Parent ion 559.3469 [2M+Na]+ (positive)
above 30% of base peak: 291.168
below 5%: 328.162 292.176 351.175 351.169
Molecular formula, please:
C14H24N2O3
Calculated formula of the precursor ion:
C28H48N4NaO6+
Determine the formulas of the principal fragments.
291.168 C14H24N2NaO3+
IHD?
4
Instrument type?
Bruker timsTOF Pro 2
Collision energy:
20 eV
Collision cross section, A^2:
239.7
